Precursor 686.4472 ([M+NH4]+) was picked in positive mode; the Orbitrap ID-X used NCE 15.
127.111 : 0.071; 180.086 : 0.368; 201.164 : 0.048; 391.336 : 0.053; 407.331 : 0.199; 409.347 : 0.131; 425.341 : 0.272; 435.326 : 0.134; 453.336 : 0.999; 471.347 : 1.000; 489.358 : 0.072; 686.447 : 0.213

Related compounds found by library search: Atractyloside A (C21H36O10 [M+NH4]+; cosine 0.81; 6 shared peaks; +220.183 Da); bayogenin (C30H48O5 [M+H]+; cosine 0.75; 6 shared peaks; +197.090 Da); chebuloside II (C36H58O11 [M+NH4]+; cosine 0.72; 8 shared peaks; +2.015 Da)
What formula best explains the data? C36H60O11
Interpreted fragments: 471.347 C30H47O4+; 453.336 C30H45O3+; 435.326 C30H43O2+; 425.341 C29H45O2+; 407.331 C29H43O+
Annotated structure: CC(CCC(O)C(C)(C)O)C1CCC2(C)C3CCC4C(C)(C(=O)OC5OC(CO)C(O)C(O)C5O)C(O)CC(O)C45CC35CCC12C
